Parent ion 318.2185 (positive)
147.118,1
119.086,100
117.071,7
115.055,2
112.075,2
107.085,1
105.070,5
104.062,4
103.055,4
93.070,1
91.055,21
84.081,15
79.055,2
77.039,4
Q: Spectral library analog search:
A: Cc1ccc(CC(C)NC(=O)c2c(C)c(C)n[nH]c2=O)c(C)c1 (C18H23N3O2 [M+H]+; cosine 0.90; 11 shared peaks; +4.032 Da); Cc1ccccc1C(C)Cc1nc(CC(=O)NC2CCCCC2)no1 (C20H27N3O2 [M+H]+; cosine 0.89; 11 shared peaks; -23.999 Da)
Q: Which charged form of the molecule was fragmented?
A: [M+H]+
Q: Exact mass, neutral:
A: 317.2103
Q: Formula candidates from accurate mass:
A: C15H28FN3O3 (-0.8 ppm), C18H27N3O2 (+2.8 ppm), C17H32ClNO2 (-2.9 ppm), C13H27F4N3O (+6.9 ppm), C13H25F2N7 (-8.6 ppm); 13 CHNOPSFCl formulas within 10 ppm
Q: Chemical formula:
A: C18H27N3O2
Q: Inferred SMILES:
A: Cc1ccc(CC(C)NC(=O)C2CCCN(C(N)=O)C2)c(C)c1
Q: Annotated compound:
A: N3-[1-(2,4-dimethylphenyl)propan-2-yl]piperidine-1,3-dicarboxamide
Q: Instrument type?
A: Bruker timsTOF Pro 2
Q: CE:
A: 60 eV
Q: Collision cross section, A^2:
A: 173.1
